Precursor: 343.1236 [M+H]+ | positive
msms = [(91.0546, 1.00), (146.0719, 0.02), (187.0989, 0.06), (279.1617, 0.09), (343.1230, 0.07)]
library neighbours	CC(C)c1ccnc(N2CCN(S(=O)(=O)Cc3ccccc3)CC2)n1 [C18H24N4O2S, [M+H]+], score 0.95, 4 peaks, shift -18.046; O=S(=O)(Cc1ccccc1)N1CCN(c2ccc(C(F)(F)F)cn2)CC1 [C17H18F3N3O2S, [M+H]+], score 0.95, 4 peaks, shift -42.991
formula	C17H18N4O2S
precursor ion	C17H19N4O2S+
smiles	C(c1ccccc1)S(=O)(=O)N1CCN(c2cc(C#N)ccn2)CC1
instrument	Bruker timsTOF Pro 2
collision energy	20/40/60 eV combined
